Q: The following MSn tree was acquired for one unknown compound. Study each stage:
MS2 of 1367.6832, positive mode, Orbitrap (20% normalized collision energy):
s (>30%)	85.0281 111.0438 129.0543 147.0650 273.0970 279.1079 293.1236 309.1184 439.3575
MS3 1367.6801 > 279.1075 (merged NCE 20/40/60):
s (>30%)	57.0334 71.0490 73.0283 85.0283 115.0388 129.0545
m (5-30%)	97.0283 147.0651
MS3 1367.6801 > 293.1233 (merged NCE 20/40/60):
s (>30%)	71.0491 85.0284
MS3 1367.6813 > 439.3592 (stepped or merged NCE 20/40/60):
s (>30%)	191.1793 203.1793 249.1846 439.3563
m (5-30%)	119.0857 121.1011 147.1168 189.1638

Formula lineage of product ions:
C65H107O30+ -(C54H88O22)-> C11H19O8+
C65H107O30+ -(C53H86O22)-> C12H21O8+
What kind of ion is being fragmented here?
[M+H]+
Which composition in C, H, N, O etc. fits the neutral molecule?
C65H106O30
Report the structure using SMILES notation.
CC1OC(OC2C(CO)OC(OCC3OC(OC(=O)C45CCC(C)(C)CC4C4=CCC6C7(C)CCC(OC8OCC(O)C(O)C8OC8OC(CO)C(O)C(O)C8OC8OC(C)C(O)C(O)C8O)C(C)(C)C7CCC6(C)C4(C)CC5)C(O)C(O)C3O)C(O)C2O)C(O)C(O)C1O
Which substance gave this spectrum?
Raddeanoside R8
